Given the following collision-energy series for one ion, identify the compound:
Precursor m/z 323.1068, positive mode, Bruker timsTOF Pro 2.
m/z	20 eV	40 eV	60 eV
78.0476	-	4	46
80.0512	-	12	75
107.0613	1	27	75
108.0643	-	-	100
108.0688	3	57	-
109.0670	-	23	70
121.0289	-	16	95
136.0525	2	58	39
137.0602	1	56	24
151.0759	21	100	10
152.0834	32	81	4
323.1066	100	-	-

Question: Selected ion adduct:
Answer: [M+H]+
Question: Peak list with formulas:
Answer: 152.0834 C9H12O2+, 151.0759 C9H11O2+, 137.0602 C8H9O2+, 136.0525 C8H8O2+, 108.0688 C6H8N2+, 107.0613 C6H7N2+, 80.0512 C5H6N+
Question: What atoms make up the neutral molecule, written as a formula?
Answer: C15H18N2O4S
Question: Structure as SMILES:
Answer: COc1cc(C)c(S(=O)(=O)Nc2ccc(C)cn2)cc1OC
Question: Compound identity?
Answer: 4,5-dimethoxy-2-methyl-N-(5-methylpyridin-2-yl)benzene-1-sulfonamide
